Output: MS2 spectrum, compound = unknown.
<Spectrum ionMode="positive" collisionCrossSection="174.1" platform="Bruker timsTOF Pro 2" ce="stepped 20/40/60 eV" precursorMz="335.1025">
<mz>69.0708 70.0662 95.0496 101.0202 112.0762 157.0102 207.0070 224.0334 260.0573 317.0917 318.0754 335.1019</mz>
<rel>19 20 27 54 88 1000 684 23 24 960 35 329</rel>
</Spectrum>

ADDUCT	[M+H]+
NEUTRAL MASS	334.0941
PRECURSOR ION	C14H15F4N2O3+
FRAGMENTS	318.0754 C14H12F4NO3+, 317.0917 C14H13F4N2O2+, 207.0070 C8H3F4O2+, 112.0762 C6H10NO+, 101.0202 C5H3F2+
NEUTRAL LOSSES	H3N (ammonia) to 318.0754; H2O (water) to 317.0917
FORMULA	C14H14F4N2O3
RDBE	7
GROUPS	amide, lactam, benzene ring, aryl fluoride
SMILES	O=C1CCCC(CNC(=O)c2c(F)cc(OC(F)F)cc2F)N1
NAME	4-(difluoromethoxy)-2,6-difluoro-N-{[(2R)-6-oxopiperidin-2-yl]methyl}benzamide
